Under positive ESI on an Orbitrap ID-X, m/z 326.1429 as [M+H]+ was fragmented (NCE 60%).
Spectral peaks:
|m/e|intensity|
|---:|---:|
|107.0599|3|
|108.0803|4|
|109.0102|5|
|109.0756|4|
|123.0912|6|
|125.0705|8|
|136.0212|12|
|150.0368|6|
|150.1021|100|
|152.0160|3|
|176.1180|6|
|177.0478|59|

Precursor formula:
C17H20N5S+
What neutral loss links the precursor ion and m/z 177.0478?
C8H11N3
Deduce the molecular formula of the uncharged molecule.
C17H19N5S
Rings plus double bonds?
11
Proposed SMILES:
Cc1cc(C)nc(N2CCN(c3nsc4ccccc34)CC2)n1
Compound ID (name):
3-[4-(4,6-dimethylpyrimidin-2-yl)piperazin-1-yl]-1,2-benzothiazole
